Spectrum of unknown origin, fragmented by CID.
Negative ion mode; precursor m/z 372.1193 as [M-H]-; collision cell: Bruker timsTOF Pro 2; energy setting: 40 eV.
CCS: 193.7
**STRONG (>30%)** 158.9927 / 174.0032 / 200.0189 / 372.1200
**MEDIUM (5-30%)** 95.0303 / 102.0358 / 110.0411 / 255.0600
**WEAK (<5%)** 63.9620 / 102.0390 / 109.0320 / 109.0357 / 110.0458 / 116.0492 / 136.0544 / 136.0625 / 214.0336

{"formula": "C19H20FN3O2S", "groups": "tertiary amine, nitrile, sulfonamide, benzene ring, piperidine, aryl fluoride", "smiles": "N#Cc1ccccc1CN1CCC(NS(=O)(=O)c2ccc(F)cc2)CC1"}
